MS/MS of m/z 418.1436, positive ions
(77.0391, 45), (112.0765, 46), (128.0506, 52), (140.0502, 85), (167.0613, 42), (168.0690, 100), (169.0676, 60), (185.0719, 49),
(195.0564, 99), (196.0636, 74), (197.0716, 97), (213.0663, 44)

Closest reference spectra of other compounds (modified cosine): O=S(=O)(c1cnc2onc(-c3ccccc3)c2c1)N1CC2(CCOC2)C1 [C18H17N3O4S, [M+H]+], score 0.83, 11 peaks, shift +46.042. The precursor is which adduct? [M+H]+. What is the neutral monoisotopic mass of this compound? 417.1358. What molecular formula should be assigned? C20H23N3O5S. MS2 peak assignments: 197.0716 C12H9N2O+; 196.0636 C6H14NO4S+; 195.0564 C12H7N2O+; 168.0690 C5H14NO3S+; 112.0765 C6H10NO+. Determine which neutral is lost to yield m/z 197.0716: C8H15NO4S. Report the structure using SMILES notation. COCCN(C1CCOC1C)S(=O)(=O)c1cnc2onc(-c3ccccc3)c2c1. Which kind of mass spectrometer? Bruker timsTOF Pro 2. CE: 60 eV. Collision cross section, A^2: 192.1.
